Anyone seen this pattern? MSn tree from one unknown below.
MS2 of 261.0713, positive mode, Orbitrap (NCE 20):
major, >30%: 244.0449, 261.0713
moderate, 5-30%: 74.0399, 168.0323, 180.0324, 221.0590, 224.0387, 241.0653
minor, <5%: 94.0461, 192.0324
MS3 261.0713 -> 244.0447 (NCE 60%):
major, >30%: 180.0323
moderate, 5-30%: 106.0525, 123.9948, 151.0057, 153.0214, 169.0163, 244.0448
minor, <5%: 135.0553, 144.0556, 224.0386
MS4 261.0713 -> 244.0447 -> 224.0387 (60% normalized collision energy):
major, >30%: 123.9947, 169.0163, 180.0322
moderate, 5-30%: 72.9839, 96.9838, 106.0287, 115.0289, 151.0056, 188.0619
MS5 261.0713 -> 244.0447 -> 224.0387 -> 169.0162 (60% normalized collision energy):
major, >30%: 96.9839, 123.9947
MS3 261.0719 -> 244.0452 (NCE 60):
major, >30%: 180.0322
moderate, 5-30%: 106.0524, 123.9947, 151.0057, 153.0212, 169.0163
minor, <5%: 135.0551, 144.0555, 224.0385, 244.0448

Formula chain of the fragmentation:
C10H12ClF2N4+ -(H3N)-> C10H9ClF2N3+ -(FH)-> C10H8ClFN3+
adduct	[M+H]+
formula	C10H11ClF2N4
smiles	Cc1nc(NCC(F)(F)CN)c(Cl)cc1C#N
